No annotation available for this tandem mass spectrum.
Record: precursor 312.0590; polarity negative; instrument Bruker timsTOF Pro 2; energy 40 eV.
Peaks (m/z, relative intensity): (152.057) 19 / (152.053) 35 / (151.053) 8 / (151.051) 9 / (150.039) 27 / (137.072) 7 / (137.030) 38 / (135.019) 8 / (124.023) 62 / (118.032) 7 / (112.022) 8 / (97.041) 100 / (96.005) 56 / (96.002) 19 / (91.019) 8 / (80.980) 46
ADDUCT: [M-H]-
FORMULA: C13H16ClN3O2S
SMILES: C(=O)(Nc1cc(C)no1)C(C)N(C)Cc1ccc(Cl)s1
NAME: 2-{[(5-chlorothiophen-2-yl)methyl](methyl)amino}-N-(3-methyl-1,2-oxazol-5-yl)propanamide
